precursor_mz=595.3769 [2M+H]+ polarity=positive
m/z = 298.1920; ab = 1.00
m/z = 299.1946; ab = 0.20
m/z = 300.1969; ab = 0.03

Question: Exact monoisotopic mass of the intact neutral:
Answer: 297.1841
Question: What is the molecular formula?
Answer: C18H23N3O
Question: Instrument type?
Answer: Bruker timsTOF Pro 2
Question: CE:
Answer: 20 eV
Question: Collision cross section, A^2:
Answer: 247.8
